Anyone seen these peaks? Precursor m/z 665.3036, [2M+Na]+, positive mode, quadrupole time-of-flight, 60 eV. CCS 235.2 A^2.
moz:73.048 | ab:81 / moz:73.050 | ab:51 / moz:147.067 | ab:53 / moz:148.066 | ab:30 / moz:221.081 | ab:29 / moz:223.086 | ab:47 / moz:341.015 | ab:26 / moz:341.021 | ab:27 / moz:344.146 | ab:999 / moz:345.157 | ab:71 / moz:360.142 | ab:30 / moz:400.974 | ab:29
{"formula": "C17H23NO5", "fragments": "344.146 C17H23NNaO5+, 147.067 C9H9NO+", "smiles": "O1CCC(C(C)C(=O)Nc2ccc(OCC(=O)O)cc2C)CC1"}
